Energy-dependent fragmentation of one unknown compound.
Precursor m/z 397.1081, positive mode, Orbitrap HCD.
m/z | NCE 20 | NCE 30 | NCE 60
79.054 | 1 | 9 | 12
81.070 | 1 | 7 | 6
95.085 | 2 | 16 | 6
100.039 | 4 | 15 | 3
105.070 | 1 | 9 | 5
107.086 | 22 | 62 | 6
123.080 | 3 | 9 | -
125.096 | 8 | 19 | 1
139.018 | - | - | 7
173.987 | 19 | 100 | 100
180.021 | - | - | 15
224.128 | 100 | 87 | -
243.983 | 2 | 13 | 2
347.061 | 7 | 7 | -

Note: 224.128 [C12H18NO3+] is the top peak at low CE, replaced by 173.987 [C7H6Cl2N+] once the energy is high.
Which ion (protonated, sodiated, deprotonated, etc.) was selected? [M+H]+
Provide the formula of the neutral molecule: C19H22Cl2N2O3
SMILES: O=C(C1CC(=O)N(c2cc(Cl)cc(Cl)c2)C1)N1CC(C2CCOCC2)C1
